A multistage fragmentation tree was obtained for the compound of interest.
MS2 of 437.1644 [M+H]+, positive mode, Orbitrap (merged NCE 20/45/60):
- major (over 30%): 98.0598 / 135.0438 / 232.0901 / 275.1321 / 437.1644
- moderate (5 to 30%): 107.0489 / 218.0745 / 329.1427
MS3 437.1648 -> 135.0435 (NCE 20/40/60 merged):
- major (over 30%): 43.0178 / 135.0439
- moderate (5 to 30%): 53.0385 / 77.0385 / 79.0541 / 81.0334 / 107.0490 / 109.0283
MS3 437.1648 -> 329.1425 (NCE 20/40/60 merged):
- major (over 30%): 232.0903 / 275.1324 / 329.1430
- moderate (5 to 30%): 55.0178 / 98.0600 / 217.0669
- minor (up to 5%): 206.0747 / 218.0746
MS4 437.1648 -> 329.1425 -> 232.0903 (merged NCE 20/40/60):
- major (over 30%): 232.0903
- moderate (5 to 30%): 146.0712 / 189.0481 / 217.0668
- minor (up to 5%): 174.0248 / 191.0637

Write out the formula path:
C23H25N4O3S+ -(C15H18N4OS)-> C8H7O2+
C23H25N4O3S+ -(C6H4O2)-> C17H21N4OS+ -(C5H7NO)-> C12H14N3S+
Formula	C23H24N4O3S
Name	1-(2,3-DIHYDRO-1,4-BENZODIOXINE-2-CARBONYL)-4-[5-(4-ETHYL-1,3-THIAZOL-2-YL)PYRIDIN-2-YL]PIPERAZINE
Smiles	CCc1csc(-c2ccc(N3CCN(C(=O)C4COc5ccccc5O4)CC3)nc2)n1
